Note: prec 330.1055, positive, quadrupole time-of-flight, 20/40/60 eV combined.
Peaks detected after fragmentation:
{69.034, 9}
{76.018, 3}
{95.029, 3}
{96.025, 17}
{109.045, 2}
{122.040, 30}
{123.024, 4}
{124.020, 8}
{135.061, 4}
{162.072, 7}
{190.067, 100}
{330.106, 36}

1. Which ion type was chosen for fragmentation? [M+H]+
2. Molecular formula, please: C17H13F2N3O2
3. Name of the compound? 5-fluoro-N-{2-[2-(4-fluorophenyl)-1,3-oxazol-4-yl]ethyl}pyridine-3-carboxamide
4. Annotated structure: O=C(NCCc1coc(-c2ccc(F)cc2)n1)c1cncc(F)c1
